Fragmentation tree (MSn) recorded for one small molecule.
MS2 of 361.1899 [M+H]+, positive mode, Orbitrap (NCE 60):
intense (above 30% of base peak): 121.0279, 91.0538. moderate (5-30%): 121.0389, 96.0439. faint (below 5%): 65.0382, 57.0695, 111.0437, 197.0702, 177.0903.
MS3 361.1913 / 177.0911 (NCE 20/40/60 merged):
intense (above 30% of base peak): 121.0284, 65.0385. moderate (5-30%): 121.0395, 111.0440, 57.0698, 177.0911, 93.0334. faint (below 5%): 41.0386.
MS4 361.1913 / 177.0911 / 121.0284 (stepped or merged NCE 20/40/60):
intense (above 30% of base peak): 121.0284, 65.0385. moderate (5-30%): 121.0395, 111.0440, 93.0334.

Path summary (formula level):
C23H25N2O2+, minus C12H12N2 gives C11H13O2+, minus C4H8 gives C7H5O2+
Formula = C23H24N2O2
Smiles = CC(C)COc1ccc(C(=O)N(Cc2ccccc2)c2ccccn2)cc1
